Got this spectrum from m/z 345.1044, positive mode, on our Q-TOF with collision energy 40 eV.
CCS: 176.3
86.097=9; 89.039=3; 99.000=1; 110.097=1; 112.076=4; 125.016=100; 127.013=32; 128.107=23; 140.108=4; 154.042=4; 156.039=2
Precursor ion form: [M+H]+
Molecular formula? C15H21ClN2O3S
MS2 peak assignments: 128.107 C7H14NO+; 125.016 C7H6Cl+; 86.097 C5H12N+
Are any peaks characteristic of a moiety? 125.016 = chlorobenzyl
Which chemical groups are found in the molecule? amide, sulfonamide, benzene ring, piperidine, aryl chloride
Connectivity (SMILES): O=C(CCNS(=O)(=O)Cc1ccccc1Cl)N1CCCCC1
